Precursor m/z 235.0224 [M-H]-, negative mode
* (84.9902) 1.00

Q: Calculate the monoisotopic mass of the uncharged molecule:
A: 236.0296
Q: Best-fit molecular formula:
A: C9H7F3O4
Q: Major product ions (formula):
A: 84.9902 CF3O-
Q: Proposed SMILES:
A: COc1ccc(OC(F)(F)F)c(C(=O)O)c1
Q: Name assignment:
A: 5-methoxy-2-(trifluoromethoxy)benzoic acid
Q: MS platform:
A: Orbitrap ID-X
Q: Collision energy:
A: NCE 20
